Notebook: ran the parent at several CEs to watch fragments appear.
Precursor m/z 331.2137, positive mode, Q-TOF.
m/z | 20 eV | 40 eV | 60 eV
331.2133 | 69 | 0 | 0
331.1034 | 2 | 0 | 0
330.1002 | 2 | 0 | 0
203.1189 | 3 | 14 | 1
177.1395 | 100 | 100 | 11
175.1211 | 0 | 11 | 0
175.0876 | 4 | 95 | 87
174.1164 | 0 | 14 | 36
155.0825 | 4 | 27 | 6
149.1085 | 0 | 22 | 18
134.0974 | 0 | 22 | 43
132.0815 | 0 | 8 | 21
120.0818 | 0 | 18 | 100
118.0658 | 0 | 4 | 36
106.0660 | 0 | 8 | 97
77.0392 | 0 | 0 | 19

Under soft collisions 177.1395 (C11H17N2+) leads; under hard collisions 120.0818 (C8H10N+) leads.
ADDUCT	[M+H]+
FRAGMENTS	203.1189 C12H15N2O+, 177.1395 C11H17N2+, 175.0876 C10H11N2O+, 174.1164 C11H14N2+, 155.0825 C7H11N2O2+, 149.1085 C9H13N2+, 134.0974 C9H12N+, 132.0815 C9H10N+
FORMULA	C18H26N4O2
SMILES	CC1(CNC(=O)N2CCCN(c3ccccc3)CC2)CCC(=O)N1
